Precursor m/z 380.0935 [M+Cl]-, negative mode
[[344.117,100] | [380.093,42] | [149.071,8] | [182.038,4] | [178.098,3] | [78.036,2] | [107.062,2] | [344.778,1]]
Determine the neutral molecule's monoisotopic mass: 345.1244
Possible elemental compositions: C18H20ClN3O2 (-0.9 ppm), C13H21Cl2N7 (+1.6 ppm), C11H20ClN9S (-2.9 ppm), C16H19N5O2S (-5.4 ppm), C18H19NO6 (+8.3 ppm); 62 CHNOPSFCl formulas within 10 ppm
Molecular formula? C18H20ClN3O2
Main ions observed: 344.117 C18H19ClN3O2-, 182.038 C9H9ClNO-, 149.071 C8H9N2O-
Identity: 3-[3-(3-chlorophenyl)propanamido]-N-[(pyridin-4-yl)methyl]propanamide
Top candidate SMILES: O=C(CCc1cccc(Cl)c1)NCCC(=O)NCc1ccncc1
Which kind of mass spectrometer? Bruker timsTOF Pro 2
Energy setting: 20/40/60 eV combined
CCS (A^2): 267.0
